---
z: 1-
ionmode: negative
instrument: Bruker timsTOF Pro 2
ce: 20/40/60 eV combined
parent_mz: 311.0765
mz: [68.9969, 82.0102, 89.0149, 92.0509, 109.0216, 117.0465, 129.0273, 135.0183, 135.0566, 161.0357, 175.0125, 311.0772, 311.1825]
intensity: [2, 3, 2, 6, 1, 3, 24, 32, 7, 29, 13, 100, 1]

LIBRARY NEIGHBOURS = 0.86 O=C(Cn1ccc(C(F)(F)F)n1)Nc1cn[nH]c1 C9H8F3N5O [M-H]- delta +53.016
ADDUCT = [M-H]-
NEUTRAL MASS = 312.0834
FORMULA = C13H11F3N4O2
SMILES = NC(=O)c1ccc(NC(=O)Cn2ccc(C(F)(F)F)n2)cc1
